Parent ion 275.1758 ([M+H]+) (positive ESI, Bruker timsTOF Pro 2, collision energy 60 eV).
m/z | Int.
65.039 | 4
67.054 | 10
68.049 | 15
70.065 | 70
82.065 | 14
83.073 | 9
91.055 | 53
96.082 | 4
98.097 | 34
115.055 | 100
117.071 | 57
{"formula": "C16H22N2O2", "smiles": "CN(CC1(O)CCC1)C(=O)NC1Cc2ccccc2C1", "name": "1-(2,3-dihydro-1H-inden-2-yl)-3-[(1-hydroxycyclobutyl)methyl]-3-methylurea"}
